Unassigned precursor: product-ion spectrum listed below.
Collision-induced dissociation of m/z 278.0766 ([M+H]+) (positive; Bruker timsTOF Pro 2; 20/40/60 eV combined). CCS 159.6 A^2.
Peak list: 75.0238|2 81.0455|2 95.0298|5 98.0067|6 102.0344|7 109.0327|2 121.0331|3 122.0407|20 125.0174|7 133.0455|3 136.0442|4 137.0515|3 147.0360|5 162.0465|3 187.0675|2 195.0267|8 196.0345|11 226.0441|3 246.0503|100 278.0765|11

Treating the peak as [M+H]+ leaves a neutral of 278.0766 - 1.0073 = 277.0693 Da.
Elemental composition C13H12FN3OS (+2.9 ppm, RDBE 9), picked from 35 formulas within 10 ppm.
Fragment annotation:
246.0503 C12H9FN3S+, loss of methanol (CH4O)
196.0345 C8H7FN3S+, loss of C5H6O
147.0360 C8H4FN2+, loss of C5H9NOS
95.0298 C6H4F+, loss of C7H9N3OS
Suggested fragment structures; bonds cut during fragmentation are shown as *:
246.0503 *CC#CCSc1nnc(-c2ccccc2F)[nH]1
196.0345 *Sc1nnc(-c2ccccc2F)[nH]1
95.0298 *c1ccccc1F
Answer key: 3-(2-fluorophenyl)-5-[(4-methoxybut-2-yn-1-yl)sulfanyl]-4H-1,2,4-triazole (C13H12FN3OS); SMILES COCC#CCSc1nnc(-c2ccccc2F)[nH]1
